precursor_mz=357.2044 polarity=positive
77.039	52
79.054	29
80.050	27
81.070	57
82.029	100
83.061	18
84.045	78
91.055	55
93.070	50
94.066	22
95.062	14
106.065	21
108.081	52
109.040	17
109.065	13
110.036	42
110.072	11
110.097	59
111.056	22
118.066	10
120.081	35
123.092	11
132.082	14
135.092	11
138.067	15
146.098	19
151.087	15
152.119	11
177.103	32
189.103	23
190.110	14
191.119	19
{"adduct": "[M+H]+", "formula": "C18H24N6O2", "fragments": "177.103 C10H13N2O+, 120.081 C8H10N+, 110.097 C7H12N+, 110.036 C4H4N3O+, 108.081 C7H10N+, 93.070 C7H9+, 91.055 C7H7+, 81.070 C6H9+", "groups": "amide, pyrrolidine", "smiles": "CCn1nnc(C)c1C(=O)N1CC2CCCC2(c2nnc(C3CC3)o2)C1", "instrument": "Bruker timsTOF Pro 2", "collision_energy": "60 eV", "ccs": "186.7"}
